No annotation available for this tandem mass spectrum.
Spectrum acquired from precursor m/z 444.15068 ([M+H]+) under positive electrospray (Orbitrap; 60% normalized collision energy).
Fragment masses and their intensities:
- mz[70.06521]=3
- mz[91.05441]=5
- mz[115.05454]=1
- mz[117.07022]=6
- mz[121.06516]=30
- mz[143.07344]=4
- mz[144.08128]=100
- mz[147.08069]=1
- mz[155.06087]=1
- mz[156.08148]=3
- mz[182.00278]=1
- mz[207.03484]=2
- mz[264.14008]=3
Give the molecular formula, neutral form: C24H21N5O2S. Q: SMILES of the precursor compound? COc1cccc(CSc2nc3nccnc3c(=O)n2CCc2c[nH]c3ccccc23)c1. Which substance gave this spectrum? 3-[2-(1H-INDOL-3-YL)ETHYL]-2-[(3-METHOXYBENZYL)SULFANYL]-4(3H)-PTERIDINONE.
